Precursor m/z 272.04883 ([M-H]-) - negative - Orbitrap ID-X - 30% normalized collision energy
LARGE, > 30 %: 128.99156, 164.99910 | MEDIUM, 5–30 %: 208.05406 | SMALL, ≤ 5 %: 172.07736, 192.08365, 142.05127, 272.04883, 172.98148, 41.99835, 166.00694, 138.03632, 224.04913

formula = C12H13ClFNO3
rdbe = 6
groups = carboxylic acid, amide, benzene ring, aryl fluoride, aryl chloride
smiles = CC(C)C(NC(=O)c1cc(Cl)ccc1F)C(=O)O
